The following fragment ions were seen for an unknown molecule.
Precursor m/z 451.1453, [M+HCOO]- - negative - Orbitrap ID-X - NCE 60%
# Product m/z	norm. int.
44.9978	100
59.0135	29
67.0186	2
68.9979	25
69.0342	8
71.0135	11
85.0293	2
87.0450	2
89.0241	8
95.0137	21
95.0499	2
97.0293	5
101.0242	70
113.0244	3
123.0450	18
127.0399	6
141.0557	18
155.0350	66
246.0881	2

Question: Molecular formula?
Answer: C17H26O11
Question: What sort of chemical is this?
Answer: Organic oxygen compounds > Organooxygen compounds > Carbohydrates and carbohydrate conjugates
Question: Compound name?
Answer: Morroniside
Question: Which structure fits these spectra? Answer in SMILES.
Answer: COC(=O)C1=COC(OC2OC(CO)C(O)C(O)C2O)C2C(C)OC(O)CC12
